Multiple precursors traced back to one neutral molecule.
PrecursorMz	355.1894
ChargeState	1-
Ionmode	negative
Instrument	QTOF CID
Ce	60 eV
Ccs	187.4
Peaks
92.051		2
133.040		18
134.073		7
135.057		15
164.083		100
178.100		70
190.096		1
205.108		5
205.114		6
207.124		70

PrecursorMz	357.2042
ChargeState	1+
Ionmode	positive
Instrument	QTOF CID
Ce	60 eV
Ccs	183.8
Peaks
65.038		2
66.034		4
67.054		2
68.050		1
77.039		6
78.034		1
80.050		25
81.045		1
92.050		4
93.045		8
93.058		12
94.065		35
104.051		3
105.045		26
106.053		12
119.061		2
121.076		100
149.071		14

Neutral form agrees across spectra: 356.1967 from 355.1894 as [M-H]-; 356.1969 from 357.2042 as [M+H]+.
1. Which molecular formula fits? C18H24N6O2
2. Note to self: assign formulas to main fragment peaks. from the [M-H]- precursor, 207.124 C10H15N4O-, 178.100 C9H12N3O-, 164.083 C8H10N3O-, 135.057 C7H7N2O-, 133.040 C7H5N2O-
3. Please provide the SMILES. CN(C)c1nc(O)cc(C2CCN(C(=O)c3cnn(C)c3C3CC3)C2)n1
4. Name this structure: 6-[1-(5-cyclopropyl-1-methyl-1H-pyrazole-4-carbonyl)pyrrolidin-3-yl]-2-(dimethylamino)pyrimidin-4-ol
